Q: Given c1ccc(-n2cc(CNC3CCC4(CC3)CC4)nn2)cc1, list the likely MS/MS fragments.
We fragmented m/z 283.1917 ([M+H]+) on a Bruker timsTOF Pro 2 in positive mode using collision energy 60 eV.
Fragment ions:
> pk 77.0398 100 [C6H5+]
> pk 79.0554 60 [C6H7+]
> pk 80.0503 15
> pk 81.0706 20 [C6H9+]
> pk 91.0554 75 [C7H7+]
> pk 93.0581 29 [C6H7N+]
> pk 93.0710 11 [C7H9+]
> pk 94.0665 49 [C6H8N+]
> pk 95.0860 13 [C7H11+]
> pk 103.0548 19
> pk 105.0707 16 [C8H9+]
> pk 106.0663 26
> pk 115.0551 28
> pk 117.0583 25
> pk 118.0663 29
> pk 120.0819 15
> pk 130.0661 40
> pk 132.0690 10
> pk 132.0819 49
> pk 146.0978 12
